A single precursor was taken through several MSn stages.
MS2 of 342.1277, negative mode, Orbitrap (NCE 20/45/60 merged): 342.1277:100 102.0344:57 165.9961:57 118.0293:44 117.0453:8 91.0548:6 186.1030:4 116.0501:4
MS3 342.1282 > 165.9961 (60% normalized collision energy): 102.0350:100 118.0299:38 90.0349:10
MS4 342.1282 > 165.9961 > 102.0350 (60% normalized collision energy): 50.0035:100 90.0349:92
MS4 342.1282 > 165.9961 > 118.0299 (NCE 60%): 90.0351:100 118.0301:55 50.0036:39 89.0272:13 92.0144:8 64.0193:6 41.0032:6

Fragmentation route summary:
C18H20N3O2S- -(C11H16N2)-> C7H4NO2S- -(O2S)-> C7H4N-
C18H20N3O2S- -(C11H16N2)-> C7H4NO2S- -(OS)-> C7H4NO-
1. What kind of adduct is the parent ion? [M-H]-
2. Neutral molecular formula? C18H21N3O2S
3. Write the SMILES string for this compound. CN(C)CC(Cc1ccccc1)NS(=O)(=O)c1ccc(C#N)cc1
